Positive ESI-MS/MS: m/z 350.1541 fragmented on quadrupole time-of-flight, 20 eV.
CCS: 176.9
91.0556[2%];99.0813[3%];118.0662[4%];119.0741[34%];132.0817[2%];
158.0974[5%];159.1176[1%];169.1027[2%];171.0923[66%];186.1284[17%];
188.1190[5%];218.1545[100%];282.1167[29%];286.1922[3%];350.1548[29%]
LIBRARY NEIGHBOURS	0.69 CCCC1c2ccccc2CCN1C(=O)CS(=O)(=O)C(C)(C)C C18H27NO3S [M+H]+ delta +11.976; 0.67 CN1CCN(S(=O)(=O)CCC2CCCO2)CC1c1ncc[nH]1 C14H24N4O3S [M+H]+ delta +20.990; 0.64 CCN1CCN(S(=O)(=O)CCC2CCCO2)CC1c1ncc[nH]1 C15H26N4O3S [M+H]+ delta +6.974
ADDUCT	[M+H]+
FORMULA	C17H23N3O3S
FRAGMENTS	282.1167 C14H20NO3S+, 188.1190 C11H14N3+, 171.0923 C11H11N2+, 119.0741 C8H9N+, 118.0662 C8H8N+
GROUPS	methoxy; sulfonamide; benzene ring; pyrazole
SMILES	COCC1(S(=O)(=O)NCc2ccc(Cn3cccn3)cc2)CCC1
NAME	1-(methoxymethyl)-N-({4-[(1H-pyrazol-1-yl)methyl]phenyl}methyl)cyclobutane-1-sulfonamide
